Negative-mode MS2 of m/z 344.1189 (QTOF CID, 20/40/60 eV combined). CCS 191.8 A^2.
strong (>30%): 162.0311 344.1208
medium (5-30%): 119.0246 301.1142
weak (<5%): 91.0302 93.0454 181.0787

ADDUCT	[M-H]-
NEUTRAL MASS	345.1259
CANDIDATE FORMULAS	C16H19N5O2S (+0.7 ppm), C13H20FN5O3S (-2.6 ppm), C11H19F4N5OS (+4.4 ppm), C12H25ClFN3O3S (-7.9 ppm), C13H29ClNO3PS (-9.4 ppm); 65 CHNOPSFCl formulas within 10 ppm
FORMULA	C16H19N5O2S
FRAGMENTS	301.1142 C15H17N4OS-, 162.0311 C7H4N3O2-, 119.0246 C6H3N2O-, 91.0302 C5H3N2-
SMILES	NC(=O)c1cccc(NC(=O)N2CCN(Cc3ccsc3)CC2)n1
